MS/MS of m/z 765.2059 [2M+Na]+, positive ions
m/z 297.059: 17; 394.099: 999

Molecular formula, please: C16H16F3N3O4
Which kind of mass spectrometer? Bruker timsTOF Pro 2
Energy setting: stepped 20/40/60 eV
Collision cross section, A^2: 252.7
